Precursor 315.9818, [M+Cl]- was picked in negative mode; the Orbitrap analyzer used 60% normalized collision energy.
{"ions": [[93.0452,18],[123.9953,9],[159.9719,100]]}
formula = C12H9Cl2N3O
smiles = c1ccc(NC(=O)Nc2cc(Cl)ccc2Cl)cn1
